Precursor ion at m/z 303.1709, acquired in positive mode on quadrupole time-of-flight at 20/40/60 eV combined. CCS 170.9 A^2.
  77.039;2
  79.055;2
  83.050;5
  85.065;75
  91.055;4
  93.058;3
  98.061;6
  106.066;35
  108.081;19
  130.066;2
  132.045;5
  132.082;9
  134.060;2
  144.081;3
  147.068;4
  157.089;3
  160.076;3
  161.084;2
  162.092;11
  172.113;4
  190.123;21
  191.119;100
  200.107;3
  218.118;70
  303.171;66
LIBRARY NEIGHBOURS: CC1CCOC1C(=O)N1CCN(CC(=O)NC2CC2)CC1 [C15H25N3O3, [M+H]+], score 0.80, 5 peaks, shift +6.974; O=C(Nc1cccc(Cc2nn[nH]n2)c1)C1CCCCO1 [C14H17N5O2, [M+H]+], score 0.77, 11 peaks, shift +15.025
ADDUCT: [M+H]+
NEUTRAL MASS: 302.1630
CANDIDATE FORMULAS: C10H22N8OS (-0.3 ppm), C9H24ClFN6O2 (+1.0 ppm), C8H24FN6O3P (+1.6 ppm), C17H22N2O3 (+1.9 ppm); 20 CHNOPSFCl formulas within 10 ppm
FORMULA: C17H22N2O3
PRECURSOR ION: C17H23N2O3+
FRAGMENTS: 218.118 C13H16NO2+; 191.119 C11H15N2O+; 190.123 C12H16NO+; 106.066 C7H8N+; 85.065 C5H9O+
SMILES: CC1(C(=O)Nc2cccc(CN3CCCC3=O)c2)CCCO1
NAME: 2-methyl-N-{3-[(2-oxopyrrolidin-1-yl)methyl]phenyl}oxolane-2-carboxamide
